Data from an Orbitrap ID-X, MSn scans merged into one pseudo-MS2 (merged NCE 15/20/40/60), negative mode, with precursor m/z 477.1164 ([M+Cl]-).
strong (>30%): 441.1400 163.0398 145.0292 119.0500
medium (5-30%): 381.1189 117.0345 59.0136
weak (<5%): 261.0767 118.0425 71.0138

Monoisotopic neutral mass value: 442.1475. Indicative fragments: 163.0398 = coumarate, 59.0136 = acetate or sugar cross-ring ion. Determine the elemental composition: C20H26O11. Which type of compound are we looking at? Lipids and lipid-like molecules / Glycerolipids. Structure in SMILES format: CC(=O)OCC(COC1OC(CO)C(O)C(O)C1O)OC(=O)C=Cc1ccc(O)cc1. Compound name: Regaloside I. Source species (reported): Lilium auratum.
